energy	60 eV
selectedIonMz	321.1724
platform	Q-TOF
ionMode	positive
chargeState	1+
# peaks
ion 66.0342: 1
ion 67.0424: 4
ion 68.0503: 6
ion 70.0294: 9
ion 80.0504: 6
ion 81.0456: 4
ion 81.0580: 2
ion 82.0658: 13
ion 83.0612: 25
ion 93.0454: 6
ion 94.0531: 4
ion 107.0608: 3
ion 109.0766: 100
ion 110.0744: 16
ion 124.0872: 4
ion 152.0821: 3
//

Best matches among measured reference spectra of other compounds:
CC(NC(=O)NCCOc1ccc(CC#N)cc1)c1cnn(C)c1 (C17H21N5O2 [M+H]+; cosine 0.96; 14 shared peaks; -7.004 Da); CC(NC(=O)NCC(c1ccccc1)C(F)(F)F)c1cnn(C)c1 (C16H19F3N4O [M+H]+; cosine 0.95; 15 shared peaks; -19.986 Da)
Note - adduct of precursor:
[M+H]+
Elemental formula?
C16H21FN4O2
Main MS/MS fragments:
109.0766 C6H9N2+; 83.0612 C4H7N2+; 70.0294 C3H4NO+
Which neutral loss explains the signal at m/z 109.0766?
C10H13FN2O2
Give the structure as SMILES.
c1ccc(F)cc1OC(C)CNC(=O)NC(C)c1cnn(C)c1
